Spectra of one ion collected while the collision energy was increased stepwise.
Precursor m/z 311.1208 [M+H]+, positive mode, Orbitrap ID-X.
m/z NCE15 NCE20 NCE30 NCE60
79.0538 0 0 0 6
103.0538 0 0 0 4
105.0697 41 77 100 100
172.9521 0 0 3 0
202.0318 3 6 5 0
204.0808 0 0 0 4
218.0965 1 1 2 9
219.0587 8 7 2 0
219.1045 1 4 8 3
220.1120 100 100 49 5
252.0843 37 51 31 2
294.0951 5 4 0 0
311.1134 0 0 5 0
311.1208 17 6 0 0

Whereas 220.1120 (C16H14N+) is the most intense fragment under gentle conditions, 105.0697 (C8H9+) prevails under harsh ones.
Exercise: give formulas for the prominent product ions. 252.0843 C16H14NS+; 220.1120 C16H14N+; 105.0697 C8H9+. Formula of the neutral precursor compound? C18H18N2OS. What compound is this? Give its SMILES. Cc1ccccc1Cn1cc(SCC(N)=O)c2ccccc21.
